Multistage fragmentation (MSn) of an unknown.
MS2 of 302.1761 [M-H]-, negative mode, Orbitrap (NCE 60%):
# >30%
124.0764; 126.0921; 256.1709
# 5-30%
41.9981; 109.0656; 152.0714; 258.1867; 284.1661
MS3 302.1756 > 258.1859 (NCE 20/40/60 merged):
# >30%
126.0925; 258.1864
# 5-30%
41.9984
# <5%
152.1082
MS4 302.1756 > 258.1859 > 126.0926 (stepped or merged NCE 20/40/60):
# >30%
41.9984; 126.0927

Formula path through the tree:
C18H24NO3- -(CO2)-> C17H24NO- -(C10H12)-> C7H12NO-
{"formula": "C18H25NO3", "smiles": "CC(CCc1ccccc1)NC(=O)C1CCCCC1C(=O)O"}
